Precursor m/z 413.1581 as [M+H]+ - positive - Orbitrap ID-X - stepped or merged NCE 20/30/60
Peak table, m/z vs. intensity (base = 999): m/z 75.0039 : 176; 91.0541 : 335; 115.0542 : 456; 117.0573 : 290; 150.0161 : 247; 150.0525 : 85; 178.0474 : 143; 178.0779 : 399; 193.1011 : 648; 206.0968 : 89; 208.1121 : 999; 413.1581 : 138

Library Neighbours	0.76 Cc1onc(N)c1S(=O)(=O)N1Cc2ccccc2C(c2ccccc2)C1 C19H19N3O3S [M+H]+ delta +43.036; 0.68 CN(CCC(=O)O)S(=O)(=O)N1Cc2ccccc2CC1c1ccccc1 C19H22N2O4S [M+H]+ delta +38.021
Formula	C22H19F3N4O
Diagnostic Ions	91.0541 = benzyl/tropylium
Rdbe	14
Smiles	O=C(c1nnn(C2CC2)c1C(F)(F)F)N1Cc2ccccc2C(c2ccccc2)C1
